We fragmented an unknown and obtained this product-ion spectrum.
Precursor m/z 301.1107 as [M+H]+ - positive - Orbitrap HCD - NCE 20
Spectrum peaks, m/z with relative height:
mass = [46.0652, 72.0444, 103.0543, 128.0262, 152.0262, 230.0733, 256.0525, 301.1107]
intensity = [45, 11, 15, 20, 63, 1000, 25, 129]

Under [M+H]+, neutral M equals 301.1107 - 1.0073 = 300.1034 Da.
Formula: C17H17ClN2O, +1.6 ppm, RDBE 10 (one of 21 candidates at 5 ppm).
Sub-formulas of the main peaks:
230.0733 C14H13ClN+, loss of C3H5NO
152.0262 C8H7ClN+, loss of C9H11NO
46.0652 C2H8N+, loss of C15H10ClNO
Fragment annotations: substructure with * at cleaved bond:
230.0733 *Nc1ccc(Cl)cc1C(*)(C)c1ccccc1
We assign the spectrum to 6-chloro-N-ethyl-4-methyl-4-phenyl-3,1-benzoxazin-2-amine, formula C17H17ClN2O, SMILES c1cc2c(cc1Cl)C(C)(c1ccccc1)OC(=NCC)N2.
Chemotaxonomic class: Organoheterocyclic compounds / Benzoxazines
